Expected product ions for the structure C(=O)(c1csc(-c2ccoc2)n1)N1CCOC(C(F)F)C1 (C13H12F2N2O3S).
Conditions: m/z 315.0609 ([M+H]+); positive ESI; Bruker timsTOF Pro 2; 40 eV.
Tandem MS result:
106.029:109 122.006:38 150.002:282 177.996:999 196.007:24
